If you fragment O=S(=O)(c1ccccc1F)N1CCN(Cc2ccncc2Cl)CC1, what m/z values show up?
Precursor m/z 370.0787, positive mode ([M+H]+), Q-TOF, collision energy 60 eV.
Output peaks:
msms = [
    (90.0344, 72),
    (99.0002, 48),
    (114.0109, 147),
    (119.0610, 38),
    (126.0109, 1000),
    (133.0758, 54),
    (140.0265, 31),
    (169.0531, 638)
]
Ion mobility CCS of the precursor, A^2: 181.9
